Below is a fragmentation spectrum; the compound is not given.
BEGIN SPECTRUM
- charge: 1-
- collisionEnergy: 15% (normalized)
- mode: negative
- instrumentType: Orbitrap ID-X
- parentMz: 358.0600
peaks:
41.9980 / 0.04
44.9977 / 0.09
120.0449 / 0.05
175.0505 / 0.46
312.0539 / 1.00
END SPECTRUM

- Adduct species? [M+HCOO]-
- Precursor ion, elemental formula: C17H13ClN3O4-
- What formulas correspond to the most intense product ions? 312.0539 C16H11ClN3O2-; 120.0449 C7H6NO-; 41.9980 CNO-
- Neutral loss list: CH2O2 (formic acid from the adduct) to 312.0539
- Formula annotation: C16H12ClN3O2
- Which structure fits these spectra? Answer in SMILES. O=C(NCc1nc(-c2ccc(Cl)cc2)no1)c1ccccc1
- Best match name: N-{[3-(4-chlorophenyl)-1,2,4-oxadiazol-5-yl]methyl}benzamide
